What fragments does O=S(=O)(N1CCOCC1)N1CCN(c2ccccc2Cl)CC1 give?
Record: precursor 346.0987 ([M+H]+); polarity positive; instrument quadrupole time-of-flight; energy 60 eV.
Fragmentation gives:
# large (above 30% of base peak)
154.042 [C8H9ClN+]
# medium (5-30%)
118.066 [C8H8N+] / 119.073 [C8H9N+] / 132.069 [C8H8N2+] / 133.076 [C8H9N2+] / 138.011 [C7H5ClN+] / 139.019 / 161.108 [C10H13N2+]
# small (below 5%)
111.000 [C6H4Cl+] / 131.062 / 140.027 [C7H7ClN+] / 145.076 [C9H9N2+]
